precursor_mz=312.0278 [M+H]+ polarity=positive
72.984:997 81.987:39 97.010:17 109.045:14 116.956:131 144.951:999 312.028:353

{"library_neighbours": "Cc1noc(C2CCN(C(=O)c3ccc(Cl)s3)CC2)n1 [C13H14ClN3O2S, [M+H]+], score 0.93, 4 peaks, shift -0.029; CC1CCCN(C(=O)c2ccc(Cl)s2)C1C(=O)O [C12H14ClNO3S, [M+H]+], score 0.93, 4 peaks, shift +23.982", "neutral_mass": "311.0205", "candidate_formulas": "C14H14ClNOS2 (0.0 ppm), C6H16Cl2N3O5P (+0.2 ppm), C7H11ClF4N3O2P (-2.7 ppm), C13H10ClNO6 (+2.8 ppm); 42 CHNOPSFCl formulas within 5 ppm", "formula": "C14H14ClNOS2", "fragments": "144.951 C5H2ClOS+; 116.956 C4H2ClS+; 81.987 C4H2S+", "groups": "amide, piperidine, thiophene, aryl chloride", "smiles": "O=C(c1ccc(Cl)s1)N1CCC(c2ccsc2)CC1", "instrument": "Orbitrap ID-X, MSn scans merged into one pseudo-MS2", "collision_energy": "merged NCE 20/30/40/60"}
